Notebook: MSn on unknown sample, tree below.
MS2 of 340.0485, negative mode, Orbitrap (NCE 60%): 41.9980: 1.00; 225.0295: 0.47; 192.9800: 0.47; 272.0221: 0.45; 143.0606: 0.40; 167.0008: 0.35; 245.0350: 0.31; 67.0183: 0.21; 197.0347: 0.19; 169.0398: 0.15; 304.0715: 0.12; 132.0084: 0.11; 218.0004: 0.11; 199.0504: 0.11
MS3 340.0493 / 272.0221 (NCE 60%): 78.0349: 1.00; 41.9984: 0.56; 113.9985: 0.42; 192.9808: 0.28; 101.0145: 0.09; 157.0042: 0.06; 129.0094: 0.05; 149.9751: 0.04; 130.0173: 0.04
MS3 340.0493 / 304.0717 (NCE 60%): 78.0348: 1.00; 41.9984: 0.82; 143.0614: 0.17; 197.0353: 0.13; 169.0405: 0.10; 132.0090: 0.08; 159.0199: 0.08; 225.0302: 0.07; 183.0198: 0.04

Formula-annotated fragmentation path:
C17H11ClN3O3-, minus C4H4O gives C13H7ClN3O2-
C17H11ClN3O3-, minus ClH gives C17H10N3O3-
Ion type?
[M-H]-
Which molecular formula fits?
C17H12ClN3O3
Annotation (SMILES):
O=C(Nc1ccc(NC(=O)c2ccco2)c(Cl)c1)c1cccnc1
